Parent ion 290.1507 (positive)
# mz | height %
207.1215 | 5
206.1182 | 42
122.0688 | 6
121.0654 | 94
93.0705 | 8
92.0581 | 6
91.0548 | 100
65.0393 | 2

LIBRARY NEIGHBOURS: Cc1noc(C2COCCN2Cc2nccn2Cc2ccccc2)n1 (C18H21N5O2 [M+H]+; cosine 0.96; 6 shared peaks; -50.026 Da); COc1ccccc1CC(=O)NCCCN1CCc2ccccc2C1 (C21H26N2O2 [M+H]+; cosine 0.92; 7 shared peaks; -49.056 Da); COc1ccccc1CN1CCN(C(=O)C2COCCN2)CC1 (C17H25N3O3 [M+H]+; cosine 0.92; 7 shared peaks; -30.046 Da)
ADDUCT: [M+H]+
FORMULA: C15H19N3O3
PRECURSOR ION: C15H20N3O3+
FRAGMENTS: 206.1182 C12H16NO2+, 121.0654 C8H9O+, 93.0705 C7H9+, 91.0548 C7H7+
DIAGNOSTIC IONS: 91.0548 = benzyl/tropylium
SMILES: COc1ccccc1CN1CCOCC1c1nc(C)no1
NAME: 4-[(2-methoxyphenyl)methyl]-3-(3-methyl-1,2,4-oxadiazol-5-yl)morpholine
INSTRUMENT: Bruker timsTOF Pro 2
COLLISION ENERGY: stepped 20/40/60 eV
CCS: 163.1
